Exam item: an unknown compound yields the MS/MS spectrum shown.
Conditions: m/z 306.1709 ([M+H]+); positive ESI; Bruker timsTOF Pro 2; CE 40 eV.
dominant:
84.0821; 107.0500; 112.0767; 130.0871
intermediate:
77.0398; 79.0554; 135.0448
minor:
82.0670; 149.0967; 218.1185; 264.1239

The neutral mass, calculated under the [M+H]+ assumption, is 306.1709 - 1.0073 = 305.1636 Da.
10 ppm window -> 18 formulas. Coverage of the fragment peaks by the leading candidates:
C10H23N7O2S +0.8 ppm, 95%
C17H23NO4 +3.0 ppm, 99%
C11H24N5O3P +6.4 ppm, 95%
Most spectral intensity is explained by C17H23NO4; it sits at +3.0 ppm with RDBE 7.
Assign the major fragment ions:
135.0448 C8H7O2+, loss of C9H17NO2
130.0871 C6H12NO2+, loss of C11H12O2
112.0767 C6H10NO+, loss of C11H14O3
107.0500 C7H7O+, loss of C10H17NO3
84.0821 C5H10N+, loss of C12H14O4
79.0554 C6H7+, loss of C11H17NO4
77.0398 C6H5+, loss of C11H19NO4; phenyl
Observed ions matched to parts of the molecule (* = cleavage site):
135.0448 *Oc1ccccc1CC(*)=O
130.0871 *N1CCC(C)(C(=O)O)C1
107.0500 *Cc1ccccc1O*
84.0821 *N1CCC(*)(C)C1
So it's CC(C)Oc1ccccc1CC(=O)N1CCC(C)(C(=O)O)C1, which fits C17H23NO4.
